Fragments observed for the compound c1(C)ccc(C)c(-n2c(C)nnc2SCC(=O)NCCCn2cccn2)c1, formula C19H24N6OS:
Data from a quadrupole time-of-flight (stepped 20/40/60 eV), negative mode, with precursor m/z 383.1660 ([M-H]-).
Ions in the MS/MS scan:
low (≤ 5 %)	316.104
mid (5–30 %)	113.009, 145.084, 232.088, 232.091, 383.164
high (> 30 %)	113.005, 145.076, 196.056, 218.076
Ion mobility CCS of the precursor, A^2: 190.4
